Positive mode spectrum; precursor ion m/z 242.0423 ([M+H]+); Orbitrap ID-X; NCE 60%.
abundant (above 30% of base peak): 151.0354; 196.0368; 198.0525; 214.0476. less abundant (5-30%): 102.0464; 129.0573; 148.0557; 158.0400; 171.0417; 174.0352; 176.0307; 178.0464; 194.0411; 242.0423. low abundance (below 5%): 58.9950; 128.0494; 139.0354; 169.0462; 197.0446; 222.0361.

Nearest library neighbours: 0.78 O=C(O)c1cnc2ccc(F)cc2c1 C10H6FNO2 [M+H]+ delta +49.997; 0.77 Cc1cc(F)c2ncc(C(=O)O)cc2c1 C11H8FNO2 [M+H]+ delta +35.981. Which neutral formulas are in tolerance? C11H6F3NO2 (-0.2 ppm), C9H3N7O2 (+0.8 ppm), C7H12ClNO6 (-1.2 ppm); 13 CHNOPSFCl formulas within 5 ppm. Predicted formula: C11H6F3NO2. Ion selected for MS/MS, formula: C11H7F3NO2+. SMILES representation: O=C(O)c1cncc2c(C(F)(F)F)cccc12.
